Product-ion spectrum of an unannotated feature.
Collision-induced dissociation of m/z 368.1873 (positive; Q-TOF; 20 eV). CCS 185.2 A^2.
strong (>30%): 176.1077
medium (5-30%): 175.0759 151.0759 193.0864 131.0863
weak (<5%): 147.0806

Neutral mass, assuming [M+H]+: 368.1873 - 1.0073 = 367.1800 Da.
We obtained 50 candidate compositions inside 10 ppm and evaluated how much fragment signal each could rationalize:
C19H26FNO5 +1.4 ppm, 100%
C15H25N7O2S +2.7 ppm, 100%
C22H25NO4 +4.5 ppm, 100%
C19H29NO4S -4.6 ppm, 100%
C17H23F2N5O2 -5.3 ppm, 100%
Parsimony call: C22H25NO4 (+4.5 ppm, RDBE 11) beats C19H26FNO5, which covers the fragments equally but needs more heteroatom kinds.
So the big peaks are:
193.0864 C11H13O3+, loss of C11H13NO
176.1077 C11H14NO+, loss of C11H12O3
175.0759 C11H11O2+, loss of C11H15NO2
151.0759 C9H11O2+, loss of C13H15NO2
147.0806 C10H11O+, loss of C12H15NO3
131.0863 C10H11+, loss of C12H15NO4
Fragment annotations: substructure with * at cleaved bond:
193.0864 *C(C)(CC(=O)O)c1cccc(OC)c1
176.1077 *NC(=O)C1CCCc2ccccc21
175.0759 *C(=O)CC(*)(C)c1cccc(OC)c1
147.0806 *CC(*)(C)c1cccc(OC)c1
Structure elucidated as COc1cccc(C(C)(CC(=O)O)NC(=O)C2CCCc3ccccc32)c1; its formula is C22H25NO4.
